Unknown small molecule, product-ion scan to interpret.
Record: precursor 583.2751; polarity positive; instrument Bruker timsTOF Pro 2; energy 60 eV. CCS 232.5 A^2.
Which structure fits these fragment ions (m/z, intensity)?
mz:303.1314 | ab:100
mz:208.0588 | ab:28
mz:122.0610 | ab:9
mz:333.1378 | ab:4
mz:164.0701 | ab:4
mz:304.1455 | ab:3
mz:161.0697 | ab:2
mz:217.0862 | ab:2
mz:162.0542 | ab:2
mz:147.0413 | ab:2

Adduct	[2M+Na]+
Precursor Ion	C28H40N4NaO8+
Fragments	303.1314 C14H20N2NaO4+; 208.0588 C8H11NNaO4+; 122.0610 C7H8NO+
Formula	C14H20N2O4
Smiles	Cc1ccc(C(=O)NCC2(C(=O)O)CCOCC2)n1C
